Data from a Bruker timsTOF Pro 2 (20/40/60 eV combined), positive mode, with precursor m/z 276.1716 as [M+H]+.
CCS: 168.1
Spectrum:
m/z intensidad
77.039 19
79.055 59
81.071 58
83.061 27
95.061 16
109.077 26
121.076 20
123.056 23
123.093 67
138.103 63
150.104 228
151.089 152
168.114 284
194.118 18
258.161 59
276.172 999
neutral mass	275.1634
precursor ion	C15H22N3O2+
fragments	168.114 C8H14N3O+, 151.089 C8H11N2O+, 150.104 C8H12N3+, 138.103 C7H12N3+, 123.093 C7H11N2+
formula	C15H21N3O2
rdbe	7
groups	amide, imidazole
smiles	Cn1ccnc1C1OCCC1NC(=O)C1CC1C1CC1
